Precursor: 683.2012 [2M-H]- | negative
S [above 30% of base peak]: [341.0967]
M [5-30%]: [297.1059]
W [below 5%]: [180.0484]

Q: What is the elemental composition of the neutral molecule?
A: C18H18N2O3S
Q: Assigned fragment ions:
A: 341.0967 C18H17N2O3S-
Q: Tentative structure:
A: Cc1ccc(-c2nc(CC(=O)N3CC4C(C3)C4C(=O)O)cs2)cc1
Q: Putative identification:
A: (1R,5S,6R)-3-{2-[2-(4-methylphenyl)-1,3-thiazol-4-yl]acetyl}-3-azabicyclo[3.1.0]hexane-6-carboxylic acid
Q: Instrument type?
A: Bruker timsTOF Pro 2
Q: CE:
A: 40 eV
Q: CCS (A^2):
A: 252.3
